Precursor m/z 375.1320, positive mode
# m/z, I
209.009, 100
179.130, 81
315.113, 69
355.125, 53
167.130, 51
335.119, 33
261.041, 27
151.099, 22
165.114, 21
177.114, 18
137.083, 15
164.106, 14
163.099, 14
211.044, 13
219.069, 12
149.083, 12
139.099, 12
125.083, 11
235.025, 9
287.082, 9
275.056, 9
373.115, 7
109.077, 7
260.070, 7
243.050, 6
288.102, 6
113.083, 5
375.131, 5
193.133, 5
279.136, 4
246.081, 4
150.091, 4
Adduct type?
[M+H]+
Mass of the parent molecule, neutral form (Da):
374.1234
Possible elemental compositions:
C15H18ClF3N6 (+3.7 ppm), C14H20ClFN6O3 (-5.9 ppm), C13H22F4N4S2 (+6.7 ppm), C15H24ClN4O3P (-7.3 ppm), C11H27N4O4PS2 (+9.6 ppm); 118 CHNOPSFCl formulas within 10 ppm
Molecular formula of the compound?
C15H18ClF3N6
What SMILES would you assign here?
CN(C)c1n[nH]c(C2CCN(c3ncc(C(F)(F)F)cc3Cl)CC2)n1
Identify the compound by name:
5-{1-[3-chloro-5-(trifluoromethyl)pyridin-2-yl]piperidin-4-yl}-N,N-dimethyl-1H-1,2,4-triazol-3-amine
Instrument:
Bruker timsTOF Pro 2
Energy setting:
40 eV
